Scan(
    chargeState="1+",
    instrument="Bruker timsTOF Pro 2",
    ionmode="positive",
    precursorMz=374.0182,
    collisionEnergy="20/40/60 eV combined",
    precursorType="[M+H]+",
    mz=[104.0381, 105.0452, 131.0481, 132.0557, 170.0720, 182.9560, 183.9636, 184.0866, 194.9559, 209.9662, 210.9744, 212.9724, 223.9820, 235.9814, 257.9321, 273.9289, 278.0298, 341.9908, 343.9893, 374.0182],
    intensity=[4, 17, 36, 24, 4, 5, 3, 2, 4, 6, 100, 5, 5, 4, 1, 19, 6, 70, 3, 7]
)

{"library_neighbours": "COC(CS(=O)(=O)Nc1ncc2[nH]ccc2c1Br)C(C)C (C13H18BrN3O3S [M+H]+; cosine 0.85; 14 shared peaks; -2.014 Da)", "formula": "C13H16BrN3O3S", "fragments": "341.9908 C12H13BrN3O2S+; 273.9289 C7H5BrN3O2S+; 209.9662 C7H5BrN3+; 194.9559 C7H4BrN2+; 132.0557 C7H6N3+", "smiles": "COC(CS(=O)(=O)Nc1ncc2[nH]ccc2c1Br)C1CC1"}
